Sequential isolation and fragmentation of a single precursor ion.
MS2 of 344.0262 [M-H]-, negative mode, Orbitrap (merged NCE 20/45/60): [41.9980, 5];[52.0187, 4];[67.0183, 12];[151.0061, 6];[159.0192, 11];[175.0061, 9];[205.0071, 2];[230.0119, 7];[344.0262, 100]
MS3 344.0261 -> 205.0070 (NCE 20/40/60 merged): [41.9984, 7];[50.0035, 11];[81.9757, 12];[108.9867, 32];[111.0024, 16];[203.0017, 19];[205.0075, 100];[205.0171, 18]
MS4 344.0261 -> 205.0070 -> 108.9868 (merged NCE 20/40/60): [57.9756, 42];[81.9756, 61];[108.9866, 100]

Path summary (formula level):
C16H11ClN3O2S- -(C7H6ClN)-> C9H5N2O2S-
formula	C16H12ClN3O2S
smiles	O=C(Nc1c2c(nn1-c1cccc(Cl)c1)CSC2)c1ccco1
